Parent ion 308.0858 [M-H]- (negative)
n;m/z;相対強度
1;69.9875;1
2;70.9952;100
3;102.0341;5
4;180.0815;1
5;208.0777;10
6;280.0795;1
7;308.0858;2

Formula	C17H15N3OS
Fragments	208.0777 C14H10NO-; 102.0341 C7H4N-
Smiles	Cc1nnsc1C(=O)NC(c1ccccc1)c1ccccc1
Instrument	Bruker timsTOF Pro 2
Collision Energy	20 eV
Ccs	186.3
